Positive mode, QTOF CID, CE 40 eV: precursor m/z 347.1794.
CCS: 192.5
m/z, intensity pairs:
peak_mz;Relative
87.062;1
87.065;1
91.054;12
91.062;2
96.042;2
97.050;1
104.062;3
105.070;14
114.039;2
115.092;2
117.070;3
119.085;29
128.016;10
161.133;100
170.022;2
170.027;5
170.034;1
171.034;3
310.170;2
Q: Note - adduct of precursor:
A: [M+H]+
Q: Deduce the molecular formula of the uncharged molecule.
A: C19H26N2O2S
Q: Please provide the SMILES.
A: Cc1cc(CSCC(=O)NC(C)c2ccc(CC(C)C)cc2)on1
